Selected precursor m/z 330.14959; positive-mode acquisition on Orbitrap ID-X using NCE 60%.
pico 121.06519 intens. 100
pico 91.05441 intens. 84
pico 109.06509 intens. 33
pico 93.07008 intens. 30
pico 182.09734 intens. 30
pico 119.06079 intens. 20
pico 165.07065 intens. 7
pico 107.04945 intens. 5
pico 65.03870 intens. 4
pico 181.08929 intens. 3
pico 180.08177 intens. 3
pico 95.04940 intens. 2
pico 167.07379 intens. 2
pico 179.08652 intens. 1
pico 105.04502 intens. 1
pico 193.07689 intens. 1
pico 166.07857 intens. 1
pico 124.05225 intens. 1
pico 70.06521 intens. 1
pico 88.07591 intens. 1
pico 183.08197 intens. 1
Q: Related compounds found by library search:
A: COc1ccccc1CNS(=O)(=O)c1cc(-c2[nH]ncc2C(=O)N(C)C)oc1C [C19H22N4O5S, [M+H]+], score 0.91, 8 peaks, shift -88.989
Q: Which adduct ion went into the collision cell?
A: [M+H]+
Q: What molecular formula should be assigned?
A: C22H19NO2
Q: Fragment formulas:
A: 182.09734 C13H12N+; 165.07065 C13H9+; 121.06519 C8H9O+; 109.06509 C7H9O+; 107.04945 C7H7O+; 93.07008 C7H9+; 91.05441 C7H7+; 65.03870 C5H5+
Q: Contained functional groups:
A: amide; methoxy; benzene ring
Q: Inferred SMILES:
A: COc1ccccc1CC(=O)Nc1ccc2c(c1)Cc1ccccc1-2
